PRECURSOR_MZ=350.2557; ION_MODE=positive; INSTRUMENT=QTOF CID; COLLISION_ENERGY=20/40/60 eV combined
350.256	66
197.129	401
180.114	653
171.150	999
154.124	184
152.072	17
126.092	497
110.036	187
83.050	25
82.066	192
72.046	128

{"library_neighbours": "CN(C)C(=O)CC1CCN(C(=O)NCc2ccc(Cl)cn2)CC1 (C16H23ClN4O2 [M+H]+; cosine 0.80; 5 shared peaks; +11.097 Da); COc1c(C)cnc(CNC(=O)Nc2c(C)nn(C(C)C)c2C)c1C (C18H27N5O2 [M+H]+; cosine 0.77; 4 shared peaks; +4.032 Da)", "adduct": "[M+H]+", "formula": "C18H31N5O2", "fragments": "180.114 C9H14N3O+; 171.150 C9H19N2O+; 126.092 C7H12NO+", "smiles": "C1(CC(=O)N(C)C)CCN(C(=O)Nc2ccn(CCC(C)C)n2)CC1", "name": "4-[(dimethylcarbamoyl)methyl]-N-[1-(3-methylbutyl)-1H-pyrazol-3-yl]piperidine-1-carboxamide"}
